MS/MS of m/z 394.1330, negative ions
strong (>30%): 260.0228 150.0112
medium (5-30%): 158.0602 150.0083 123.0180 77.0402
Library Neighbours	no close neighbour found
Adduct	[M-H]-
Candidate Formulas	C22H22ClN3O2 (+0.6 ppm), C9H27Cl2N9O2S (+4.4 ppm), C27H22ClN (-9.6 ppm); 127 CHNOPSFCl formulas within 10 ppm
Formula	C22H22ClN3O2
Smiles	CC(C)C(NC(=O)c1ccc(=O)n(Cc2ccccc2)n1)c1ccc(Cl)cc1
Instrument	Bruker timsTOF Pro 2
Collision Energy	60 eV
Ccs	202.6
